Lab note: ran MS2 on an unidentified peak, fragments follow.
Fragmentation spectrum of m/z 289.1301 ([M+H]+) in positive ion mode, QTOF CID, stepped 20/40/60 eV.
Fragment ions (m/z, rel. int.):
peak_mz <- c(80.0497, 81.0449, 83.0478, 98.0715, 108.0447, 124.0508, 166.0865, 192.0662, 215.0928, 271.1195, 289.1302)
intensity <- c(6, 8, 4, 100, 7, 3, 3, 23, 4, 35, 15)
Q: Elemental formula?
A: C14H16N4O3
Q: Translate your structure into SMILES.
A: CCC(=O)Nc1ccc(O)c(C(=O)Nc2ccn(C)n2)c1
